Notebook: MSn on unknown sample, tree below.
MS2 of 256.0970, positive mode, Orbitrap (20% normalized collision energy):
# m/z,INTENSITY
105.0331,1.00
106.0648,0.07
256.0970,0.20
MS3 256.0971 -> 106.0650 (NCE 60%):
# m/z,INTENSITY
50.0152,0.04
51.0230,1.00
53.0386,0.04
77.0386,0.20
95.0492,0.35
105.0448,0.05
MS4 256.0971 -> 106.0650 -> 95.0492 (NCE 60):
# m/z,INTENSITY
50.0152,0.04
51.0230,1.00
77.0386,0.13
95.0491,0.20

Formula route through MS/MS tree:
C15H14NO3+ -(C8H6O3)-> C7H8N+
How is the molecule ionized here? [M+H]+. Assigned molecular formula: C15H13NO3. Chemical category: Carbonyl compounds. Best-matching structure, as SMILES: O=C(c1ccccc1)c1ccc2n1CCC2C(=O)O. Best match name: Ketorolac.
